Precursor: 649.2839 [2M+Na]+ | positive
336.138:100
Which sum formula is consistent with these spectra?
C19H20FNO2
Identify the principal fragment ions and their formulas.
336.138 C19H20FNNaO2+
MS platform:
Bruker timsTOF Pro 2
Energy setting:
20 eV
Collision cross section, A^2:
257.6
